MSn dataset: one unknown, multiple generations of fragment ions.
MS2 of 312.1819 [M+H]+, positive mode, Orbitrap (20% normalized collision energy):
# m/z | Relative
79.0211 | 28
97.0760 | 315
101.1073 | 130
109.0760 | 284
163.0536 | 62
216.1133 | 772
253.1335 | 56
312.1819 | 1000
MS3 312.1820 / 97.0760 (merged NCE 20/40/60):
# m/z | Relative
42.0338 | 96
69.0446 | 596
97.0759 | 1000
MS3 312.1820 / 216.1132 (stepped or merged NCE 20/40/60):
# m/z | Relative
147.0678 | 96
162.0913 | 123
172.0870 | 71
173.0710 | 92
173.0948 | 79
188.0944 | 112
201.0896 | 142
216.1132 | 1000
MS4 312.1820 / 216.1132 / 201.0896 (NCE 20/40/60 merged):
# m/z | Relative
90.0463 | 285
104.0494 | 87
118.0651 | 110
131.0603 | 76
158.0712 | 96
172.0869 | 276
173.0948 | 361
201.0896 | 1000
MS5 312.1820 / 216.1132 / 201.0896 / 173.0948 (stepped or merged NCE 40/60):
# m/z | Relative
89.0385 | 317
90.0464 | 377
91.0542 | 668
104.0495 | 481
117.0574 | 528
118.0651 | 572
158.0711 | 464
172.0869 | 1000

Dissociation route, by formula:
C17H22N5O+, minus C12H13N3O gives C5H9N2+
C17H22N5O+, minus C5H8N2 gives C12H14N3O+, minus CH3 gives C11H11N3O+, minus CO gives C10H11N3+
Predicted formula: C17H21N5O
Top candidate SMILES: CCn1ccnc1CNc1ncc(-c2ccc(OC)cc2)n1C
